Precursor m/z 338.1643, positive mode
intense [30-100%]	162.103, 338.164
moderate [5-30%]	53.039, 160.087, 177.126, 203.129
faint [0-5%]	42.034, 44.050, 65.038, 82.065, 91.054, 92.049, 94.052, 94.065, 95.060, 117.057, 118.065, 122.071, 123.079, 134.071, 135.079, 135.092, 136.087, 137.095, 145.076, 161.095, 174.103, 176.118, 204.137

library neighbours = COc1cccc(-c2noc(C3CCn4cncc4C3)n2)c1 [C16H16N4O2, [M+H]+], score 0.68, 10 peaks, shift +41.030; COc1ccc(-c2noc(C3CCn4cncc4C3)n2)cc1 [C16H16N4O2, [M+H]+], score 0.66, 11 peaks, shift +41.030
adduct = [M+H]+
neutral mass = 337.1572
formula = C15H23N5O2S
precursor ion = C15H24N5O2S+
smiles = Cc1cc(N2CC3CN(S(=O)(=O)N4CCCC4)CC3C2)ncn1
instrument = Orbitrap ID-X, MSn scans merged into one pseudo-MS2
collision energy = merged NCE 20/40/60
